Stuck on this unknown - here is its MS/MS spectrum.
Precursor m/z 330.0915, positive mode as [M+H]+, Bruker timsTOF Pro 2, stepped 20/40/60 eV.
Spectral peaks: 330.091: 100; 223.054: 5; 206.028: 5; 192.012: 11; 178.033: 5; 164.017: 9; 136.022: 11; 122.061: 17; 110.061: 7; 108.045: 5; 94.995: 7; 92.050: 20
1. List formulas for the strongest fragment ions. 136.022 C7H6NS+; 122.061 C7H8NO+; 92.050 C6H6N+
2. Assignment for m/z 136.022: C7H6NS+
3. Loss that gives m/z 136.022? C9H10N2O3
4. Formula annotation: C16H15N3O3S
5. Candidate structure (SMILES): COc1ccncc1CNC(=O)c1coc(-c2csc(C)n2)c1
